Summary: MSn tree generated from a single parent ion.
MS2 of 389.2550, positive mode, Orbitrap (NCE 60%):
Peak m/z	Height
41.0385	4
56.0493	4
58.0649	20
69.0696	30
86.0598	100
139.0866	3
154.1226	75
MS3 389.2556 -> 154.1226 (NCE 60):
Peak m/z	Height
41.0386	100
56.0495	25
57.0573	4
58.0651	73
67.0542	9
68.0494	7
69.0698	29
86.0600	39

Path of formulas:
C21H33N4O3+ -(C12H17N3O2)-> C9H16NO+
- Precursor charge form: [M+H]+
- Proposed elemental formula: C21H32N4O3
- Assigned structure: CN(C)c1ncccc1OC1CCN(C(=O)C2COCCN2CC2CCC2)C1
